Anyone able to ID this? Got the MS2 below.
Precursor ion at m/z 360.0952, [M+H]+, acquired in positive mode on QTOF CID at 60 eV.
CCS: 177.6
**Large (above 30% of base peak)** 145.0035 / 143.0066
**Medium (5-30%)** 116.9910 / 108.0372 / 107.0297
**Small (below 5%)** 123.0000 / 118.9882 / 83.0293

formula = C15H19ClFN3O2S
smiles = CCN(C)S(=O)(=O)c1c(C)nn(Cc2cc(F)ccc2Cl)c1C
